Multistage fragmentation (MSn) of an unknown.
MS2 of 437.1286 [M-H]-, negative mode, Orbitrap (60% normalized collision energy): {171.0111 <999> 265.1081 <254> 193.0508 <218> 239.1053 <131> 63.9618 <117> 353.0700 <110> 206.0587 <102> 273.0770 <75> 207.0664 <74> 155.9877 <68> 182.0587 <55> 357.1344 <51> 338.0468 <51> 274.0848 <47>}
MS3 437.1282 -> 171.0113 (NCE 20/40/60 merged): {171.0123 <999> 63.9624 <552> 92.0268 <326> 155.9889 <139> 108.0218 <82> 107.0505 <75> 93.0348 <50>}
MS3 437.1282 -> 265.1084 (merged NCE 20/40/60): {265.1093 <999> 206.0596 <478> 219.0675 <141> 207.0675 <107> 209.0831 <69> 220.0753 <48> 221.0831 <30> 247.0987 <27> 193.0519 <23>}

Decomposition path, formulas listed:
C22H21N4O4S- -(C15H14N4O)-> C7H7O3S-
C22H21N4O4S- -(C7H8O3S)-> C15H13N4O-
Chemical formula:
C22H22N4O4S
Deduced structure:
c1cc(OC)ccc1S(=O)(=O)c1c(N)n(CC2CCCO2)c2nc3ccccc3nc12
